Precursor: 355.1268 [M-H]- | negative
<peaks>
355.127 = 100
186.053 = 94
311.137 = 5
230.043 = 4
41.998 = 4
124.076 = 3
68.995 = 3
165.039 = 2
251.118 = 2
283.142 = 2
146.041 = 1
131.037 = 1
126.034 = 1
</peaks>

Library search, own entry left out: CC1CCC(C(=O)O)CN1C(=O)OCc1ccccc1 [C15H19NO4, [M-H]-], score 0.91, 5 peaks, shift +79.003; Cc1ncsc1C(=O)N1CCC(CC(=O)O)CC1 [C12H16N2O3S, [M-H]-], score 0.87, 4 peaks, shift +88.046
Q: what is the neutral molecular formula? C17H19F3N2O3
Characteristic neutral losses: CO2 (carbon dioxide) to 311.137
Output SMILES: O=C(O)CC1CCCN(C(=O)c2cc(C3CC3)nc(C(F)(F)F)c2)C1
MS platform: Orbitrap ID-X
Energy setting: merged NCE 20/45/60
